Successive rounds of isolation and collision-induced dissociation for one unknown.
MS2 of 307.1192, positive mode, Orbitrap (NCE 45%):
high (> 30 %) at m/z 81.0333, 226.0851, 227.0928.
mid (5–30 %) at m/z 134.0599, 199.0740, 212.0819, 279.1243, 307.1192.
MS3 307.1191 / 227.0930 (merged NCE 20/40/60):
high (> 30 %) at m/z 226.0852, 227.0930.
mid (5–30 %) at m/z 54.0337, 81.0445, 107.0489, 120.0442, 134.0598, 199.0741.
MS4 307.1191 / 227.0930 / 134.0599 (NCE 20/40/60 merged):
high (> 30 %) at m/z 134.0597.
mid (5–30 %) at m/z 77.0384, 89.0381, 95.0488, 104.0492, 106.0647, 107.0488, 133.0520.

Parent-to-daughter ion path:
C17H15N4O2+, minus C5H4O gives C12H11N4O+
Q: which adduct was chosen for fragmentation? [M+H]+. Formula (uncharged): C17H14N4O2. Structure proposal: Oc1ccc(-c2cnc3ccc(NCc4ccco4)nn23)cc1. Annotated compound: IRAK inhibitor 2.
